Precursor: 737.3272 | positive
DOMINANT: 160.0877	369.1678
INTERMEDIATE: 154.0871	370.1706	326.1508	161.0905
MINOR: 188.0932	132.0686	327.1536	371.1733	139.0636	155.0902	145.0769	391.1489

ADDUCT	[2M+H]+
NEUTRAL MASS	368.1597
FORMULA	C18H20N6O3
SMILES	COc1ccc(OC)c(NC(=O)CNc2cccc(-n3nnnc3C)c2)c1
INSTRUMENT	Bruker timsTOF Pro 2
COLLISION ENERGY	stepped 20/40/60 eV
CCS	250.3
